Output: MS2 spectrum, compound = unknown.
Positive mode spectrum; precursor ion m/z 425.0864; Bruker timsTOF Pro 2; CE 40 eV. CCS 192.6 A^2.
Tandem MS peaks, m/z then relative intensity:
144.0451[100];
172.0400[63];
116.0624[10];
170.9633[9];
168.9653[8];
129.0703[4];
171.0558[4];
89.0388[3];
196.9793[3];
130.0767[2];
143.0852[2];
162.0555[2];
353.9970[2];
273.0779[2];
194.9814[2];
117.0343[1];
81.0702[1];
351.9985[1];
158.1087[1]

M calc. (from [M+H]+): 425.0864 - 1.0073 = 424.0791 Da
The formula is C22H21BrN2O2 (+1.1 ppm, RDBE 13).
Fragment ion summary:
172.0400 C10H6NO2+, loss of C12H16BrN
171.0558 C10H7N2O+, loss of C12H15BrO
168.9653 C7H6Br+, loss of C15H16N2O2
144.0451 C9H6NO+, loss of C13H16BrNO
89.0388 C7H5+, loss of C15H17BrN2O2
In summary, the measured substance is O=C(NC(Cc1cccc(Br)c1)CC1CC1)c1cc2ccccc2c(=O)[nH]1, of composition C22H21BrN2O2.
